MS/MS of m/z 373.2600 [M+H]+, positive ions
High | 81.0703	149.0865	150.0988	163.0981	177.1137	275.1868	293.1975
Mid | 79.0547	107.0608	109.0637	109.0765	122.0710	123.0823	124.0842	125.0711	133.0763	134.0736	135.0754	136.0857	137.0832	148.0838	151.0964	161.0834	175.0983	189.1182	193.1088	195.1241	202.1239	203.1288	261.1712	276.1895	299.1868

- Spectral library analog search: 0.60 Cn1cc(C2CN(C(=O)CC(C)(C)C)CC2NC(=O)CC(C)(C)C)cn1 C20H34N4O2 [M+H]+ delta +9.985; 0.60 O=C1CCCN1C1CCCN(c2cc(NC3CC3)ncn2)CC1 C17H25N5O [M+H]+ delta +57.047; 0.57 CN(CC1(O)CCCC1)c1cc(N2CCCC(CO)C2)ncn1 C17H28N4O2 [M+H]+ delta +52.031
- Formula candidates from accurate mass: C12H34FN8O2P (+0.2 ppm), C13H34ClFN8O (-0.2 ppm), C21H32N4O2 (+0.5 ppm), C11H30F2N10O2 (+1.6 ppm), C13H33FN6O5 (+8.3 ppm); 24 CHNOPSFCl formulas within 10 ppm
- Which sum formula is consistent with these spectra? C21H32N4O2
- Fragment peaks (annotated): 293.1975 C15H25N4O2+; 275.1868 C15H23N4O+; 177.1137 C9H13N4+; 163.0981 C8H11N4+; 81.0703 C6H9+
- Assigned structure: Cc1c(N2CCOC3(CCCC3)C2)ncnc1N1CCOC2(CCCC2)C1
- Instrument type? Bruker timsTOF Pro 2
- Which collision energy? 60 eV
- Collision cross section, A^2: 195.3
